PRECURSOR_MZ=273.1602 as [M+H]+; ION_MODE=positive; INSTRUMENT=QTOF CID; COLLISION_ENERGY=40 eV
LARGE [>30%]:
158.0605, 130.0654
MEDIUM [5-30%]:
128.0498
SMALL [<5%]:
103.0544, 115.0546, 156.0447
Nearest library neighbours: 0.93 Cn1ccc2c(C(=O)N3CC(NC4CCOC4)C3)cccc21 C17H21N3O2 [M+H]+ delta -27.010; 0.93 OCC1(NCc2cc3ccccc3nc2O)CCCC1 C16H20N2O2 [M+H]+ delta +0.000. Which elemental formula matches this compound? C16H20N2O2. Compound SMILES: C1COC(C(C)NCc2cc3ccccc3nc2O)C1.
